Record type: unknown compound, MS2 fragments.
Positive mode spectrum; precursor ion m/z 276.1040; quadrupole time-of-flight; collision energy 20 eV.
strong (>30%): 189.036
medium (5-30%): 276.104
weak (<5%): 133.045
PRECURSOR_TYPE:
[M+H]+
So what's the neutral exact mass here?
275.0958
Any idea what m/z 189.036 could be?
C11H6FO2+
Give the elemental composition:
C15H14FNO3
Please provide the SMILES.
c1ccc(-c2ccc(C(=O)N3CCOCC3)o2)c(F)c1
